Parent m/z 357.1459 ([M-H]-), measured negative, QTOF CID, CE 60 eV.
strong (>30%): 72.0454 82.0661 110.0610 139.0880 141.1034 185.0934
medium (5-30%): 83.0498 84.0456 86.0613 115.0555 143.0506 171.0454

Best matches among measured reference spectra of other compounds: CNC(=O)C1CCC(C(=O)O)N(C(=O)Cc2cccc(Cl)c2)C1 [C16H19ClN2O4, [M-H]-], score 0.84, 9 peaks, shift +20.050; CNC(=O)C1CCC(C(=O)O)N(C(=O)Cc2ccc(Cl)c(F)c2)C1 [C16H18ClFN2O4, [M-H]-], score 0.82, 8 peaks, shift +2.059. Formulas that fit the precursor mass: C19H22N2O5 (+0.9 ppm), C12H25ClF2N6S (+3.8 ppm), C13H27ClN2O7 (+7.0 ppm); 77 CHNOPSFCl formulas within 10 ppm. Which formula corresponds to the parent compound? C19H22N2O5. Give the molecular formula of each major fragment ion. 185.0934 C8H13N2O3-, 141.1034 C7H13N2O-, 139.0880 C7H11N2O-, 110.0610 C6H8NO-, 72.0454 C3H6NO-. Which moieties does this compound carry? carboxylic acid; amide; benzene ring; piperidine; furan. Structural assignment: CNC(=O)C1CCC(C(=O)O)N(C(=O)Cc2coc3ccc(C)cc23)C1. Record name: (2S,5S)-1-[2-(5-methyl-1-benzofuran-3-yl)acetyl]-5-(methylcarbamoyl)piperidine-2-carboxylic acid.
